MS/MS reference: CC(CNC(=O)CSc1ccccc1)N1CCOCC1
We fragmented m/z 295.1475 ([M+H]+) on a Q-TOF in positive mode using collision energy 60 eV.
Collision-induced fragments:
70.065	79	C4H8N+
77.039	124	C6H5+
79.055	83	C6H7+
84.044	79	C4H6NO+
98.060	111	C5H8NO+
99.068	198	C5H9NO+
123.027	999	C7H7S+
Ion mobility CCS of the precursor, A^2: 164.9
